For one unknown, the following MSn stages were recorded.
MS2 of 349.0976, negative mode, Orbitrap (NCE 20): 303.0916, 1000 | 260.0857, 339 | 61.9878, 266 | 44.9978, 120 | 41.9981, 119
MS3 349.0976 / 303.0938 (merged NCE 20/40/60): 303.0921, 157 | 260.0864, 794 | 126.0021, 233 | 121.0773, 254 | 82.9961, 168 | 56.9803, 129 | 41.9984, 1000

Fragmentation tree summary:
C15H17N4O4S-, minus CH2O2 gives C14H15N4O2S-
adduct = [M+HCOO]-
formula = C14H16N4O2S
smiles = NC(=O)c1ccc(C(=O)N2CCC(c3ncc[nH]3)CC2)s1
